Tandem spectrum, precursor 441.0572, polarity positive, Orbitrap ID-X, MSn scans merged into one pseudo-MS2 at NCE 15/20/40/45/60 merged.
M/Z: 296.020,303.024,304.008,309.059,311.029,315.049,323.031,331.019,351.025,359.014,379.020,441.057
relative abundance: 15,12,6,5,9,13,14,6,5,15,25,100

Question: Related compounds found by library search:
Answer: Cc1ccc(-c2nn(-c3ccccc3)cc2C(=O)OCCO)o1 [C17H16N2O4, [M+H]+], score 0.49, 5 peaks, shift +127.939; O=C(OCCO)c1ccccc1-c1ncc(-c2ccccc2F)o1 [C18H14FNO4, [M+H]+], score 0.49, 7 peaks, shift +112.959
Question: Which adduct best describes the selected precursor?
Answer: [M+H]+
Question: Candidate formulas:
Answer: C18H12ClF3N4O4 (0.0 ppm), C15H13ClF4N4O5 (-2.6 ppm), C23H17ClO5S (+3.2 ppm), C14H5F5N10O2 (-4.1 ppm), C15H12F4N2O9 (+4.6 ppm); 184 CHNOPSFCl formulas within 5 ppm
Question: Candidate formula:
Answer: C18H12ClF3N4O4
Question: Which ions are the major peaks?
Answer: 379.020 C16H7ClF3N4O2+, 359.014 C16H6ClF2N4O2+, 351.025 C15H7ClF3N4O+, 331.019 C15H6ClF2N4O+, 323.031 C14H7ClF3N4+, 315.049 C15H6F3N4O+, 304.008 C14H5ClF2N3O+, 296.020 C13H6ClF3N3+
Question: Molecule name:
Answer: Delafloxacin
Question: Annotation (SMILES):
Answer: c1(N)nc(-n2cc(C(=O)O)c(=O)c3cc(F)c(N4CC(O)C4)c(Cl)c32)c(F)cc1F
